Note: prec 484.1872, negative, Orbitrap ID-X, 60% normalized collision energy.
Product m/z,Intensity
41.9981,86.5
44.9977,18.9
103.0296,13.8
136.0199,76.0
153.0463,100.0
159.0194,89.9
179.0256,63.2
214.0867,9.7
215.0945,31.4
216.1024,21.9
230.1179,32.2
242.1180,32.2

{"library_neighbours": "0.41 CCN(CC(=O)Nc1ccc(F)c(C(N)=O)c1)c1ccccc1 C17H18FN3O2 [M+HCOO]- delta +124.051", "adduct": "[M+HCOO]-", "formula": "C24H26FN3O4", "precursor_ion": "C25H27FN3O6-", "smiles": "CC1c2cc3c(cc2C2(CCCC2)CN1C(=O)Nc1ccc(F)c(C(N)=O)c1)OCCO3"}
